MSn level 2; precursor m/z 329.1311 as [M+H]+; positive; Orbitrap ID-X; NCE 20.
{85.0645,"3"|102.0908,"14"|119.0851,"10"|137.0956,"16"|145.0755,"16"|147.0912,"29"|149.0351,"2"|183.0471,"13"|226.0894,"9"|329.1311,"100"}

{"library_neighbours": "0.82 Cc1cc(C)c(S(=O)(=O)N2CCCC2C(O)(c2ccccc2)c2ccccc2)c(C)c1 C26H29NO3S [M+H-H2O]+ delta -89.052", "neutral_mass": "328.1245", "formula": "C18H20N2O2S", "precursor_ion": "C18H21N2O2S+", "name": "1-(mesitylsulfonyl)-2-phenyl-4,5-dihydro-1H-imidazole", "smiles": "Cc1cc(C)c(S(=O)(=O)N2CCN=C2c2ccccc2)c(C)c1"}
